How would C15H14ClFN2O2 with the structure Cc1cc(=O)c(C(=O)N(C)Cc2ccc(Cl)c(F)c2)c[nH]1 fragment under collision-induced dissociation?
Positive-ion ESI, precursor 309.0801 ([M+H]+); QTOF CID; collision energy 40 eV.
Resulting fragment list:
+++ (above 30% of base peak)	136.040 [C7H6NO2+], 143.006 [C7H5ClF+]
++ (5-30%)	92.050 [C6H6N+], 108.042, 122.060
+ (below 5%)	80.050 [C5H6N+], 107.029 [C7H4F+]
Collision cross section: 170.8
